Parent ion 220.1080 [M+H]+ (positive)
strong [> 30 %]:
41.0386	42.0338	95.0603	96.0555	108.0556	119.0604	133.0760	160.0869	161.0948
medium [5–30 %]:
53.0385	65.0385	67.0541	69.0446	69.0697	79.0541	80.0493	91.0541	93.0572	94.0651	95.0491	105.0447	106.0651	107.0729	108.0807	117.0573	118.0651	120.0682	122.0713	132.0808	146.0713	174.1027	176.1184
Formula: C11H13N3O2
Smiles: Cc1cc(C(=O)O)c(C)n1-c1cnn(C)c1
Instrument: Orbitrap ID-X
Collision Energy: NCE 60%
